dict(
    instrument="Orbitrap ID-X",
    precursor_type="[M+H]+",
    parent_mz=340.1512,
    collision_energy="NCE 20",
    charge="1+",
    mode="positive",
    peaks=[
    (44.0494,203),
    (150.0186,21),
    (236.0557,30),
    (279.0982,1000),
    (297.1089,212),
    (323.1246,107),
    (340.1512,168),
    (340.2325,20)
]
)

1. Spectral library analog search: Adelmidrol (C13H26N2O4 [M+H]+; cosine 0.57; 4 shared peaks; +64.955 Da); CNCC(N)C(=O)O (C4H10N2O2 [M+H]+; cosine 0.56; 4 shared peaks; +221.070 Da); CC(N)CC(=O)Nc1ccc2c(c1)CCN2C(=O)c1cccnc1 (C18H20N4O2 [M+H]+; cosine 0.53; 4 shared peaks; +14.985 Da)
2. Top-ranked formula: C15H21N3O6
3. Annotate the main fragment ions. 323.1246 C15H19N2O6+; 279.0982 C13H15N2O5+; 44.0494 C2H6N+
4. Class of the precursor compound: Benzenoids > Benzene and substituted derivatives > Benzoic acids and derivatives
5. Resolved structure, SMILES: O=C(NCCO)c1cc(C(=O)NCCO)cc(C(=O)NCCO)c1
6. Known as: LM 22A4
